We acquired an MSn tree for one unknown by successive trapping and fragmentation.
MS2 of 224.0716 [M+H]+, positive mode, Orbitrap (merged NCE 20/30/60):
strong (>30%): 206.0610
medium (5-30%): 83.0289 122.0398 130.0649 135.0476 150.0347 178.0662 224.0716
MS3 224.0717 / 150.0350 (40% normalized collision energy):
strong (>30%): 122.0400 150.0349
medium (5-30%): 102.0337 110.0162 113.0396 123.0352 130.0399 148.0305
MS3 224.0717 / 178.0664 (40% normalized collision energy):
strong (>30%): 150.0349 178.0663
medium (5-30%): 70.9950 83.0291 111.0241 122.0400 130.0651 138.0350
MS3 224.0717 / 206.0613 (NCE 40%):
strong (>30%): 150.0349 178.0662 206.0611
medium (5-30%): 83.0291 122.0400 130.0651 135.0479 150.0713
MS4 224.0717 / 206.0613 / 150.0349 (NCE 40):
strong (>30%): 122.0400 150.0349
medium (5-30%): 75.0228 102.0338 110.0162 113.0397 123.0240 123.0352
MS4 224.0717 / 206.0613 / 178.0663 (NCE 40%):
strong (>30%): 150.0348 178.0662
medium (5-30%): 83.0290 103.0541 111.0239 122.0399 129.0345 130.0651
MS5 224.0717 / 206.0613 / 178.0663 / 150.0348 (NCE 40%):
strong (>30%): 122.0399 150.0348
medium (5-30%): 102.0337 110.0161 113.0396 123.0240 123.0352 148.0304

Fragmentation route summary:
C11H11FNO3+, minus C3H6O2 gives C8H5FNO+
C11H11FNO3+, minus CH2O2 gives C10H9FNO+
C11H11FNO3+, minus H2O gives C11H9FNO2+, minus C3H4O gives C8H5FNO+
C11H11FNO3+, minus H2O gives C11H9FNO2+, minus CO gives C10H9FNO+, minus C2H4 gives C8H5FNO+
Question: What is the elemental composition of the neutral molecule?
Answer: C11H10FNO3
Question: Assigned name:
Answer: 2-fluoro-5-(2-oxopyrrolidin-1-yl)benzoic acid
Question: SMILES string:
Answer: O=C(O)c1cc(N2CCCC2=O)ccc1F
